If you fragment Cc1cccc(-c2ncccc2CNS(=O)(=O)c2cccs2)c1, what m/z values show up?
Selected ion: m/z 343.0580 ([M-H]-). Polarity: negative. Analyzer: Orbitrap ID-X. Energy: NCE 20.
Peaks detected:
```
'64.9696': 11.3 HO2S-
'135.0194': 3.5
'343.0579': 100.0 C17H15N2O2S2-
```
